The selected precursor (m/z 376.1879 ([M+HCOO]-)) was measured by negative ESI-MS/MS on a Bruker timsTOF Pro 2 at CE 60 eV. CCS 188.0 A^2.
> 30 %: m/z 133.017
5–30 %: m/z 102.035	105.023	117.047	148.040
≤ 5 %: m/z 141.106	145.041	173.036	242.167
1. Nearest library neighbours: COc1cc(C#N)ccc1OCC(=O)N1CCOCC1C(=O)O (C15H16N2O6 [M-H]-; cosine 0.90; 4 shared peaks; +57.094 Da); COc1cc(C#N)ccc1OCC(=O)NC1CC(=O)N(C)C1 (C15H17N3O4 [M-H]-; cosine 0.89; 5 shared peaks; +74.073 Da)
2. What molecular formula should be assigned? C18H25N3O3
3. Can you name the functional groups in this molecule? amide, methoxy, tertiary amine, nitrile, benzene ring, piperidine
4. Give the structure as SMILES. COc1cc(C#N)ccc1OCC(=O)NCCC1CCN(C)CC1
